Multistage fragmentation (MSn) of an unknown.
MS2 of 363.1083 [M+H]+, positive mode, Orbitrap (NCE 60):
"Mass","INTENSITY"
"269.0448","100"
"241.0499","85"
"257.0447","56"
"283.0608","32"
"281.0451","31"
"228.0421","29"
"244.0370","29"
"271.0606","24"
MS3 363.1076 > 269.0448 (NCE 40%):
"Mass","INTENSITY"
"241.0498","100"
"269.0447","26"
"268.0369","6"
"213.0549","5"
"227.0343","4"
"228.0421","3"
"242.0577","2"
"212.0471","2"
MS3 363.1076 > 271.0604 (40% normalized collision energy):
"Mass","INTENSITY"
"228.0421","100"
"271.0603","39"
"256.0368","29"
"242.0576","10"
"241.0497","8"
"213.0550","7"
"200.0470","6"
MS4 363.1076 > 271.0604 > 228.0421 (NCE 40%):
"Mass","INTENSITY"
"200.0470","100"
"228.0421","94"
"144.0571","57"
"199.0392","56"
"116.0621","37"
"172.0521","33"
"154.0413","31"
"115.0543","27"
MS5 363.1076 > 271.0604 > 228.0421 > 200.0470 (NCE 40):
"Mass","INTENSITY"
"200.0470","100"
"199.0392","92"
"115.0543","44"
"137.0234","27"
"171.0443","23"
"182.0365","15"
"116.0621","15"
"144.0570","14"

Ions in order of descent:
C18H19O8+ -(C3H10O3)-> C15H9O5+
C18H19O8+ -(C3H8O3)-> C15H11O5+ -(C2H3O)-> C13H8O4+ -(CO)-> C12H8O3+
Formula	C18H18O8
Smiles	COc1cc(O)c(C(CO)C(O)CO)c2oc3cccc(O)c3c(=O)c12
Name	Secosterigmatocystin
Reported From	Bipolaris sorokiniana, Aspergillus nidulans
